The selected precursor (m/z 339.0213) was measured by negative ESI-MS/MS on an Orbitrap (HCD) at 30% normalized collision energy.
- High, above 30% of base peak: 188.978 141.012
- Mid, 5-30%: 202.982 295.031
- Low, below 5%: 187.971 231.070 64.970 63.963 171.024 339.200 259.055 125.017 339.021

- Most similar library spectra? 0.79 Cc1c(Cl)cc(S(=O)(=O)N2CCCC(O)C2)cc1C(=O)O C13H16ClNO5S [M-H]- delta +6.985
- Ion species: [M-H]-
- Based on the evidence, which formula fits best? C14H13ClN2O4S
- What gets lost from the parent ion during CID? CO2 (carbon dioxide) to 295.031
- Give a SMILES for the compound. c1(S(=O)(=O)NCc2cc(Cl)ccn2)ccc(C(=O)O)c(C)c1
- Name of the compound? 4-{[(4-chloropyridin-2-yl)methyl]sulfamoyl}-2-methylbenzoic acid
